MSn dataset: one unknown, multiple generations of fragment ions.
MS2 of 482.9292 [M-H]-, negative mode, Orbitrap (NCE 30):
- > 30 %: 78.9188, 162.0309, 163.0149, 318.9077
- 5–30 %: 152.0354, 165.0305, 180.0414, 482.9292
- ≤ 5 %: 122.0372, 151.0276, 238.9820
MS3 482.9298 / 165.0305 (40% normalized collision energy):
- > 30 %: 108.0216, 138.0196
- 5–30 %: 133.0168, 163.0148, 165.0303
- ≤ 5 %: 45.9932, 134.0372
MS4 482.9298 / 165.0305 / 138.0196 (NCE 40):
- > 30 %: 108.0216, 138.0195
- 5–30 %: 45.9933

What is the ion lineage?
C16H13Br2N4O4-, minus C9H8Br2N2O gives C7H5N2O3-, minus CHN gives C6H4NO3-
1. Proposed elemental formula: C16H14Br2N4O4
2. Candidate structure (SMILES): Cc1c(Br)cc(NCC(=O)NN=Cc2cc([N+](=O)[O-])ccc2O)cc1Br
3. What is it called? L67
